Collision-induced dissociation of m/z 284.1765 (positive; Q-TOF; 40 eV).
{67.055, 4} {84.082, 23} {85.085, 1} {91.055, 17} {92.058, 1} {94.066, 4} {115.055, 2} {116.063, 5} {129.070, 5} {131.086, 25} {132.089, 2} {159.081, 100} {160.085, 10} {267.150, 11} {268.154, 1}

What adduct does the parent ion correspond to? [M+H]+
Formula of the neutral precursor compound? C17H21N3O
Assign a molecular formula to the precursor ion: C17H22N3O+
Write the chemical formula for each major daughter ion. 267.150 C17H19N2O+, 131.086 C10H11+, 116.063 C9H8+, 91.055 C7H7+, 84.082 C5H10N+
Neutral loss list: H3N (ammonia) to 267.150
Which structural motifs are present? primary amine; benzene ring
Connectivity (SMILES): NC1(c2noc(-c3ccc4c(c3)CCCC4)n2)CCCC1
Proper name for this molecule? 1-[5-(5,6,7,8-tetrahydronaphthalen-2-yl)-1,2,4-oxadiazol-3-yl]cyclopentan-1-amine
